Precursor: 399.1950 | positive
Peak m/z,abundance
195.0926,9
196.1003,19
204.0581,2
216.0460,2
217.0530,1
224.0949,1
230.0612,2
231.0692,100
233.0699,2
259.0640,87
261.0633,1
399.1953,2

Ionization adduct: [M+H]+. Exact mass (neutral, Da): 398.1873. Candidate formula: C22H27ClN4O. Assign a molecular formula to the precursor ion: C22H28ClN4O+. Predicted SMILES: Cc1ccc(-n2ncc(C(=O)NCC3CCN(C4CC4)C3)c2C2CC2)cc1Cl. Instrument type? Bruker timsTOF Pro 2. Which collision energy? 40 eV. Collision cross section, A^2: 202.8.
